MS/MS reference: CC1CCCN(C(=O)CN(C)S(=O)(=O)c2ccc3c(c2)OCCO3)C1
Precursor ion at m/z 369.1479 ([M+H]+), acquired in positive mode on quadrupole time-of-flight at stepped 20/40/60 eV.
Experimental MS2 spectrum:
135.045 <1.00> <C8H7O2+>
369.149 <0.76> <C17H25N2O5S+>
199.007 <0.68> <C8H7O4S+>
107.013 <0.49> <C6H3O2+>
242.049 <0.33> <C10H12NO4S+>
151.040 <0.16>
163.051 <0.06>
233.096 <0.04> <C9H17N2O3S+>
201.004 <0.04>
326.106 <0.04> <C15H20NO5S+>
77.038 <0.03> <C6H5+>
98.097 <0.03> <C6H12N+>
Collision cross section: 187.1
